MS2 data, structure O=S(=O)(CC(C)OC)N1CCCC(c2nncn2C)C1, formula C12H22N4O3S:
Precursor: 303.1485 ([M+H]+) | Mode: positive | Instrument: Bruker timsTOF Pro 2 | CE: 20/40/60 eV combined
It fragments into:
Strong (>30%): 110.072 271.123 303.149 | Medium (5-30%): 82.066 83.073 84.056 97.065 134.072 136.088 138.103 165.114 167.130 207.161 229.076
